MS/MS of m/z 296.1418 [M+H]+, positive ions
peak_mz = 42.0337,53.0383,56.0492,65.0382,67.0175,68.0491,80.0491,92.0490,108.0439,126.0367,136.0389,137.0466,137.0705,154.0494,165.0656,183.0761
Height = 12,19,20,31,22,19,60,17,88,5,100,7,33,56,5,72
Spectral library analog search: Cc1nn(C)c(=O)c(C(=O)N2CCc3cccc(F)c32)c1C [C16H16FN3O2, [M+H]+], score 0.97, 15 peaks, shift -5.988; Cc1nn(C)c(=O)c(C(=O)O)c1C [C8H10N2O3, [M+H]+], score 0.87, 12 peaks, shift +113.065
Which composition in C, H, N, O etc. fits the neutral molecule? C14H21N3O2S
Peak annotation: 137.0705 C7H9N2O+; 136.0389 C7H6NO2+; 108.0439 C6H6NO+; 80.0491 C5H6N+; 68.0491 C4H6N+; 67.0175 C4H3O+; 56.0492 C3H6N+; 53.0383 C4H5+
What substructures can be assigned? amide; thioether
Resolved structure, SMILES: Cc1nn(C)c(=O)c(C(=O)N2CC(C)SC(C)C2)c1C
MS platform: Orbitrap ID-X
Energy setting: NCE 60
